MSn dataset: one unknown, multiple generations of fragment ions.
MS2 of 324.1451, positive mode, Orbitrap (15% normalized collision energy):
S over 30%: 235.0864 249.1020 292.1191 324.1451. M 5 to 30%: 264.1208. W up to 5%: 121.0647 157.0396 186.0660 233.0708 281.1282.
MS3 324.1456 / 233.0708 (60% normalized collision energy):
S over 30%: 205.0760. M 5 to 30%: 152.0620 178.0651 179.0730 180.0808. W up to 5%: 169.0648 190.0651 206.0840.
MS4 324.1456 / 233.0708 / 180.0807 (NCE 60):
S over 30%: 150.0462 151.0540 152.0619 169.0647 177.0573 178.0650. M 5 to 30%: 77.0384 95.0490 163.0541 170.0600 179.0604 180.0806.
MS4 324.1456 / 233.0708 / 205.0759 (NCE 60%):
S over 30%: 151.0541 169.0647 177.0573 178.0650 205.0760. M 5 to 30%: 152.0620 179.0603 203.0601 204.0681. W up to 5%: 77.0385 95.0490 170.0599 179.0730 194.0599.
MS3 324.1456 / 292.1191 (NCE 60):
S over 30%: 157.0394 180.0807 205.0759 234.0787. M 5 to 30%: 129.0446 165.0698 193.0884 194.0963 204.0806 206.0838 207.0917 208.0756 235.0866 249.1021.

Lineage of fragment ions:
C17H18N5O2+, minus CH4O gives C16H14N5O+
Question: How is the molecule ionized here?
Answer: [M+H]+
Question: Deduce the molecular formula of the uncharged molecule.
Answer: C17H17N5O2
Question: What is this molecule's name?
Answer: 2-methoxy-N-[3-(1-methyl-1H-1,2,3,4-tetrazol-5-yl)phenyl]-2-phenylacetamide
Question: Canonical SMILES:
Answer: COC(C(=O)Nc1cccc(-c2nnnn2C)c1)c1ccccc1
